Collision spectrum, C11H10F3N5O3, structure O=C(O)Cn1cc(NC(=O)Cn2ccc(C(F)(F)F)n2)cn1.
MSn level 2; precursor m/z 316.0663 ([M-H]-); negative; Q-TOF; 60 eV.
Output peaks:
strong (>30%): 135.018 129.027
medium (5-30%): 82.010 109.021 89.014 68.996 87.006
weak (<5%): 99.004 147.017 95.028 132.044 65.015 79.030
Collision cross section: 163.2
